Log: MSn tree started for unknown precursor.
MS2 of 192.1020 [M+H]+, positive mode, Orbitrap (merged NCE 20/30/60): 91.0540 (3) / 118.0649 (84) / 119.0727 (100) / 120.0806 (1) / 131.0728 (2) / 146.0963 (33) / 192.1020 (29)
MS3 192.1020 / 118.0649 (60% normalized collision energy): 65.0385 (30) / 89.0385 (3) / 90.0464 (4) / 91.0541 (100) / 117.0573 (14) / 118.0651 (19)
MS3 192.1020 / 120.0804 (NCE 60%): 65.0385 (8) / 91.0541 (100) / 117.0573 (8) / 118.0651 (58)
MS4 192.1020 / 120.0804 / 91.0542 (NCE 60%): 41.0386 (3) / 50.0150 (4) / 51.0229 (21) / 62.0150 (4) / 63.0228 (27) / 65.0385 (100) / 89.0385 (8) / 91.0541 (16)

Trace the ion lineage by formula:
C11H14NO2+, minus C3H6O2 gives C8H8N+
C11H14NO2+, minus C3H4O2 gives C8H10N+, minus CH3N gives C7H7+
Which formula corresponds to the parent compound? C11H13NO2. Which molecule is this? 2-(2,3-dihydro-1H-indol-1-yl)propanoic acid. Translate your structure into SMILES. CC(C(=O)O)N1CCc2ccccc21.
